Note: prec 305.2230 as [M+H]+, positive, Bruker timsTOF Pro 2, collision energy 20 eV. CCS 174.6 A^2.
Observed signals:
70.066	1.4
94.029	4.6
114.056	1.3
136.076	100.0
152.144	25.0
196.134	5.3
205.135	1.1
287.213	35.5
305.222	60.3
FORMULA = C18H28N2O2
GROUPS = amide, alcohol, pyrrolidine
SMILES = CC(C)n1cccc1C(=O)N1CCCC1C1CCCCC1O
